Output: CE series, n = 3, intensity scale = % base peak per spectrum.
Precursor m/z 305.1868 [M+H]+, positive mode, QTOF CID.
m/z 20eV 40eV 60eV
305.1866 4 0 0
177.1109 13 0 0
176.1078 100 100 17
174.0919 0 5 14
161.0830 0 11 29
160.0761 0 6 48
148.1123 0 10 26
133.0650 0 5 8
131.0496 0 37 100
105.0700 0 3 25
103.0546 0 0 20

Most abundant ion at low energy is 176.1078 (C11H14NO+); at high energy it is 131.0496 (C9H7O+).
FRAGMENTS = 176.1078 C11H14NO+; 174.0919 C11H12NO+; 161.0830 C10H11NO+; 160.0761 C10H10NO+; 148.1123 C10H14N+; 131.0496 C9H7O+; 105.0700 C8H9+; 103.0546 C8H7+
FORMULA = C17H24N2O3
SMILES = CN(C)C1(C(=O)N2CCCC(O)C2)COc2ccccc2C1
